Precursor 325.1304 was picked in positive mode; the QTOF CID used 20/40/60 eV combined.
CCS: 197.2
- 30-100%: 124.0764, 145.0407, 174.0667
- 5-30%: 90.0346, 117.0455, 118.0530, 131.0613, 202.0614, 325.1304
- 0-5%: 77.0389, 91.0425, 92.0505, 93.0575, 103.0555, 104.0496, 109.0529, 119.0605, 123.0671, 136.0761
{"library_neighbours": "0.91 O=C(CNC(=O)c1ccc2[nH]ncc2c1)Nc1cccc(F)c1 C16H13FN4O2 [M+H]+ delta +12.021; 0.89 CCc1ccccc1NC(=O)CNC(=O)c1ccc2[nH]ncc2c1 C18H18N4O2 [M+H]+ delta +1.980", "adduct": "[M+H]+", "candidate_formulas": "C17H16N4O3 (+2.7 ppm), C9H20N6O5S (+4.7 ppm), C12H16F4N4O2 (+6.7 ppm); 48 CHNOPSFCl formulas within 10 ppm", "formula": "C17H16N4O3", "smiles": "COc1cccc(NC(=O)CNC(=O)c2ccc3[nH]ncc3c2)c1", "name": "2-[(1H-indazol-5-yl)formamido]-N-(3-methoxyphenyl)acetamide"}
